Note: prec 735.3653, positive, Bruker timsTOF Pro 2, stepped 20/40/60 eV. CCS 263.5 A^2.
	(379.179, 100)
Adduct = [2M+Na]+
Formula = C16H28N4O3S
